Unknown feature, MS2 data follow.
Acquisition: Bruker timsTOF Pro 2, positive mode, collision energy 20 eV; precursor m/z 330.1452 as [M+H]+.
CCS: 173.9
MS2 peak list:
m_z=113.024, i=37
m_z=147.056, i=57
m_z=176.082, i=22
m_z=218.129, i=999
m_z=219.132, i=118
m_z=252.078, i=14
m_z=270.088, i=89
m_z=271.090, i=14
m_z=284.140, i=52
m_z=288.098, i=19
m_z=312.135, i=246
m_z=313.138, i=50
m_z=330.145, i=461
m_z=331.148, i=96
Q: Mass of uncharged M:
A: 329.1376
Q: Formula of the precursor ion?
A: C17H20N3O4+
Q: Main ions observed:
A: 312.135 C17H18N3O3+, 284.140 C16H18N3O2+, 270.088 C14H12N3O3+, 218.129 C12H16N3O+, 147.056 C8H7N2O+, 113.024 C5H5O3+
Q: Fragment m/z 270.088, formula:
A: C14H12N3O3+
Q: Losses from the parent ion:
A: H2O (water) to 312.135, CH2O2 (formic acid (or H2O + CO)) to 284.140
Q: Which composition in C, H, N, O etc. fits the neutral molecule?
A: C17H19N3O4
Q: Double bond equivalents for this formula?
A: 10
Q: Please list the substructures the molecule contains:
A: carboxylic acid, amide, benzene ring, pyrimidine
Q: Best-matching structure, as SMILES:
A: CC(C)N(Cc1nc2ccccc2c(=O)[nH]1)C(=O)C1CC1C(=O)O
